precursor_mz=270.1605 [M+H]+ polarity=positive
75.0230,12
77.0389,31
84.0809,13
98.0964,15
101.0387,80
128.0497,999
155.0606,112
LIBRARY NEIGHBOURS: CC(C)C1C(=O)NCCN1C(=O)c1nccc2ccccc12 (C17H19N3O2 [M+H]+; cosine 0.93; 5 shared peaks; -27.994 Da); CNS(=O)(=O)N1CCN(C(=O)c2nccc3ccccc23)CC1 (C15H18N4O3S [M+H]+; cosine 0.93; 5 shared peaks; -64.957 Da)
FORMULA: C16H19N3O
SMILES: O=C(NCCN1CCCC1)c1ccc2ccccc2n1
INSTRUMENT: Bruker timsTOF Pro 2
COLLISION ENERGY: 60 eV
CCS: 166.5
